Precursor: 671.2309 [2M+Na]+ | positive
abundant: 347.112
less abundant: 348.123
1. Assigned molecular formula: C17H16N4O3
2. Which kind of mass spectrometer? Bruker timsTOF Pro 2
3. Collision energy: 20 eV
4. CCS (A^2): 244.5
